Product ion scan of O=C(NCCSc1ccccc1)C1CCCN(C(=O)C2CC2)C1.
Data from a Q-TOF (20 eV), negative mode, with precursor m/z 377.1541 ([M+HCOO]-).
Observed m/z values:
strong (>30%): 109.0117 [C6H5S-] 331.1478 [C18H23N2O2S-]
medium (5-30%): 316.1096
weak (<5%): 272.1191
Collision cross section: 193.3
